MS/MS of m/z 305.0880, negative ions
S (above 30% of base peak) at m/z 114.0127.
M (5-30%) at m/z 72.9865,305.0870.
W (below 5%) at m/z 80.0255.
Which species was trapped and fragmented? [M-H]-. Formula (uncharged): C14H15FN4OS. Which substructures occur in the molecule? urea, benzene ring, aryl fluoride. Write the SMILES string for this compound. Cc1nnc(NC(=O)NC2(c3ccc(F)cc3)CCC2)s1. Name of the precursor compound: 3-[1-(4-fluorophenyl)cyclobutyl]-1-(5-methyl-1,3,4-thiadiazol-2-yl)urea. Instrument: Bruker timsTOF Pro 2. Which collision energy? stepped 20/40/60 eV. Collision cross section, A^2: 183.8.
